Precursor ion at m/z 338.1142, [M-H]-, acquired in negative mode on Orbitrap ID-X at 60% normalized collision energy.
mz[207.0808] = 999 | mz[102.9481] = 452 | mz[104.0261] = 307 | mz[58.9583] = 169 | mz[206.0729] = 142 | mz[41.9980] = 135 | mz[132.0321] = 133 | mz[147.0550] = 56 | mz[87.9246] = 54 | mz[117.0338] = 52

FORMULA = C18H17N3O4
FRAGMENTS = 41.9980 CNO-
SMILES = COc1ccc(C(CC2OC(=O)c3ccccc32)=NNC(N)=O)cc1
